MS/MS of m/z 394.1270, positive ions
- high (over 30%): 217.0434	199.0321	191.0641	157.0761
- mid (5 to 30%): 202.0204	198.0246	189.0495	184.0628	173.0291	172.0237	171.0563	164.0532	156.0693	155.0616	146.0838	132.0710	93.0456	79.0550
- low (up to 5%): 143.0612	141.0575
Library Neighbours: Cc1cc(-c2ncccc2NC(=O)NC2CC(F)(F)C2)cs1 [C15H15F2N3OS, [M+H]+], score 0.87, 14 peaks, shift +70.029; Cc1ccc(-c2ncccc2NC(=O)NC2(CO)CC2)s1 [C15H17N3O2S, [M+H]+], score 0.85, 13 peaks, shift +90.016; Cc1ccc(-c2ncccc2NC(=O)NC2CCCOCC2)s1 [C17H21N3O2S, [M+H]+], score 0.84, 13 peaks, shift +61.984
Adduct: [M+H]+
Formula: C18H23N3O3S2
Fragments: 217.0434 C11H9N2OS+; 199.0321 C11H7N2S+; 191.0641 C10H11N2S+; 184.0628 C11H8N2O+; 93.0456 C5H5N2+
Rdbe: 9
Name: 1-(4-methanesulfonylcyclohexyl)-3-[2-(5-methylthiophen-3-yl)pyridin-3-yl]urea
Smiles: Cc1cc(-c2ncccc2NC(=O)NC2CCC(S(C)(=O)=O)CC2)cs1
Instrument: Bruker timsTOF Pro 2
Collision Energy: 60 eV
Ccs: 190.8
